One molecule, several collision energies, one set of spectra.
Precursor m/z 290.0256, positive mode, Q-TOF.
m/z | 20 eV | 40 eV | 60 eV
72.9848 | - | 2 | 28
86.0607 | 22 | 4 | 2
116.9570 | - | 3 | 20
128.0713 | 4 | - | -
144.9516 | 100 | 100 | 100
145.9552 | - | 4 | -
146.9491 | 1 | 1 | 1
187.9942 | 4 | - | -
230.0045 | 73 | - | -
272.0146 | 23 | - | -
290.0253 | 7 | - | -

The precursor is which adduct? [M+H]+. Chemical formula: C11H12ClNO4S. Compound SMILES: O=C(O)CC1COCCN1C(=O)c1ccc(Cl)s1.
